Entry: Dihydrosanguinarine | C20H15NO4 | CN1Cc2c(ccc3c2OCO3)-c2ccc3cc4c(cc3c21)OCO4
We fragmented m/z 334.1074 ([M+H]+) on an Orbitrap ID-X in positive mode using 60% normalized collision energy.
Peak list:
318.0758 [100] C19H12NO4+
276.1015 [9] C18H14NO2+
261.0779 [7] C17H11NO2+
319.0831 [6] C19H13NO4+
290.0813 [6] C18H12NO3+
304.0965 [4] C19H14NO3+
289.0736 [3] C18H11NO3+
246.0915 [3] C17H12NO+
